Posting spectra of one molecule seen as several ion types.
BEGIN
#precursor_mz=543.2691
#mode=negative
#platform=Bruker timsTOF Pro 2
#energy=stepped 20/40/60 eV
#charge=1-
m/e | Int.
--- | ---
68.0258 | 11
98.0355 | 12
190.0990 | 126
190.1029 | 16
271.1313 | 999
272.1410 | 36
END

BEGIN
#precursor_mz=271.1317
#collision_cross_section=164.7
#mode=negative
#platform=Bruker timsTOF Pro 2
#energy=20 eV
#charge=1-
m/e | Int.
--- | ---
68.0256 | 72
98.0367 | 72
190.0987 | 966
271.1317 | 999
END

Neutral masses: 272.1382 from 543.2691 as [2M-H]-, 272.1390 from 271.1317 as [M-H]-.
1. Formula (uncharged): C13H16N6O
2. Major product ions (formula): from the [M-H]- precursor, 190.0987 C10H12N3O-; 68.0256 C2H2N3-
3. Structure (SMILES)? O=C(NCc1c[nH]nn1)c1cccnc1N1CCCC1
